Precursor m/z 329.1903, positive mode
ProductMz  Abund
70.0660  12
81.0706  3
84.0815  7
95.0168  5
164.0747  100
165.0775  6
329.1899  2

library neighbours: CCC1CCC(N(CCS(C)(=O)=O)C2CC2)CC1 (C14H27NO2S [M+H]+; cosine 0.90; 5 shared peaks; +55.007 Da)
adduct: [M+H]+
neutral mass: 328.1821
formula: C16H28N2O3S
smiles: CS(=O)(=O)CC1CCCN1C(=O)NC1CCCC(C2CC2)C1
name: (2R)-N-[(1RS,3SR)-3-cyclopropylcyclohexyl]-2-(methanesulfonylmethyl)pyrrolidine-1-carboxamide
instrument: Bruker timsTOF Pro 2
collision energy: stepped 20/40/60 eV
ccs: 183.4
